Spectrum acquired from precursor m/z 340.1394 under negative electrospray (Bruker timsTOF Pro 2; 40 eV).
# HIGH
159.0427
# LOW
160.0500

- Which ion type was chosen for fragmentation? [M-H]-
- Possible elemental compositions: C15H18F3N5O (+1.0 ppm), C12H28ClN5S2 (-2.3 ppm), C13H23F3N3O2P (-3.9 ppm), C16H27Cl2F2N (-6.4 ppm); 45 CHNOPSFCl formulas within 10 ppm
- Which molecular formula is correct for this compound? C15H18F3N5O
- How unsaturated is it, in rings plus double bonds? 8
- SMILES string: CN(Cc1ncnn1C)C(=O)NCCc1ccc(C(F)(F)F)cc1
